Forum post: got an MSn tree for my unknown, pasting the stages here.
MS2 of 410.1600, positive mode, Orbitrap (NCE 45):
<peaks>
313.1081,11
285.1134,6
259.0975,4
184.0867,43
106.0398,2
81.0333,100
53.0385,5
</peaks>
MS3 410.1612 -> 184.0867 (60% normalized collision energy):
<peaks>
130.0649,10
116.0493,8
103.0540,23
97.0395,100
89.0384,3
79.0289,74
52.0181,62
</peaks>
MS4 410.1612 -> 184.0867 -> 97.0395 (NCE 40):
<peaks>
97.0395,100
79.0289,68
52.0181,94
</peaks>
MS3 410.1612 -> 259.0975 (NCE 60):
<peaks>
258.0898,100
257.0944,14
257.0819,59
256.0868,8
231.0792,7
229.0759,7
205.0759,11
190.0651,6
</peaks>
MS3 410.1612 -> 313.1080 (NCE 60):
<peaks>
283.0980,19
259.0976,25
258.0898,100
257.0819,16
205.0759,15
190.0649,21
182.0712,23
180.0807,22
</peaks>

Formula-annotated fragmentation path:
C24H20N5O2+ -(C5H7NO)-> C19H13N4O+
{"adduct": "[M+H]+", "formula": "C24H19N5O2", "smiles": "O=C(NCc1ccco1)c1cccc(Nc2c(-c3ccccc3)nc3cnccn23)c1", "name": "N-[(FURAN-2-YL)METHYL]-3-({2-PHENYLIMIDAZO[1,2-A]PYRAZIN-3-YL}AMINO)BENZAMIDE"}
